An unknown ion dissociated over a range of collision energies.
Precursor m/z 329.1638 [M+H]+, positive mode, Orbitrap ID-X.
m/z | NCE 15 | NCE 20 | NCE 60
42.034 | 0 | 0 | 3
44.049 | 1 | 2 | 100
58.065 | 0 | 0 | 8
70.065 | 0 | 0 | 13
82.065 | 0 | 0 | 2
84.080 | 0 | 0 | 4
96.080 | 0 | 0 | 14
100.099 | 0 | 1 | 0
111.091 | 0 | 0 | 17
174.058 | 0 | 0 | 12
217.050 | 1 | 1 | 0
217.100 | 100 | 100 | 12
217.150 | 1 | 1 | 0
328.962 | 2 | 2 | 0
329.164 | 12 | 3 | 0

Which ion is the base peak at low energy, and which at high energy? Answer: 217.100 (C9H17N2O2S+) and 44.049 (C2H6N+), respectively.
Formula	C14H24N4O3S
Smiles	CC(C)c1noc(CN2CCC(NS(=O)(=O)C3CC3)CC2)n1
Name	N-(1-{[3-(propan-2-yl)-1,2,4-oxadiazol-5-yl]methyl}piperidin-4-yl)cyclopropanesulfonamide
